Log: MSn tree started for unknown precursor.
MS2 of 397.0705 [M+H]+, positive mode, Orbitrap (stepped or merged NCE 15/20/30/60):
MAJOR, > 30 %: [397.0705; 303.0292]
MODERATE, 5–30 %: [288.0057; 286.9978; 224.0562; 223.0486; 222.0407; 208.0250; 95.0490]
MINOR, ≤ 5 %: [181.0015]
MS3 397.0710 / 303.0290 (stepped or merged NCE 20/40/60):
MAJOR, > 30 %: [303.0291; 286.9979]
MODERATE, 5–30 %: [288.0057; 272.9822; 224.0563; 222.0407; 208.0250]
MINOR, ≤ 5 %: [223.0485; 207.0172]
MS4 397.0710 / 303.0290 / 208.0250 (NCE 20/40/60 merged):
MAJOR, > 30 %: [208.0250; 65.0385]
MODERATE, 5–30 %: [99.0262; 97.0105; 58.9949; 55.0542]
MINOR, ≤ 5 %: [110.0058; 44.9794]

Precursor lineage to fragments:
C17H21N2O3S3+, minus C6H6O gives C11H15N2O2S3+, minus CH5NO2S gives C10H10NS2+
Give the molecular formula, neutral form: C17H20N2O3S3. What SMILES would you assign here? o1c(C)ccc1CNS(=O)(=O)c1cc(-c2nc(C(C)(C)C)cs2)cs1.
